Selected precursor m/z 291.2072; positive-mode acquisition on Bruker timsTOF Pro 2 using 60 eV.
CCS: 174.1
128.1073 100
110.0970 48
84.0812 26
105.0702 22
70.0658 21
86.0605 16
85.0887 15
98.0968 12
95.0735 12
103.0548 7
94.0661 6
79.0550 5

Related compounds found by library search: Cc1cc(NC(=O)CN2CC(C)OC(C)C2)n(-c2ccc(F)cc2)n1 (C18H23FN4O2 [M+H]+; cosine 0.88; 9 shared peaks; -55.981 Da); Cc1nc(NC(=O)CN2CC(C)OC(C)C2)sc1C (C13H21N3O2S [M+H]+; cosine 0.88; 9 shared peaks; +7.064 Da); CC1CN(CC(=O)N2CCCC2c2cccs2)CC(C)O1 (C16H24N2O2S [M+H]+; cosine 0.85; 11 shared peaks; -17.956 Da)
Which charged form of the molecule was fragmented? [M+H]+
Calculate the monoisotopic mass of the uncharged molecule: 290.1994
Empirical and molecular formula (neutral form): C17H26N2O2
Proposed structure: CC1CN(CCC(=O)NC(C)c2ccccc2)CC(C)O1
